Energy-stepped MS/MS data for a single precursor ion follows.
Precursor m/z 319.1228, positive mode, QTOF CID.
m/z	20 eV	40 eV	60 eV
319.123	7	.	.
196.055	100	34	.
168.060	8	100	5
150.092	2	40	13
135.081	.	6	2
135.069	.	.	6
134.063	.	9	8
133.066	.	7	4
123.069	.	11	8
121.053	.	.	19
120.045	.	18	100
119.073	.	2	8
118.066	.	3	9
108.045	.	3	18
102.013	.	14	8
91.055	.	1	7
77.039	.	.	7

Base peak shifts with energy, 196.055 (C8H10N3OS+) first, then 120.045 (C7H6NO+) at the top of the ramp.
Q: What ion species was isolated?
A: [M+H]+
Q: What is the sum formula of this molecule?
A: C15H18N4O2S
Q: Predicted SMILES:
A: COc1ccccc1NC(=O)C(C)Sc1nncn1C1CC1
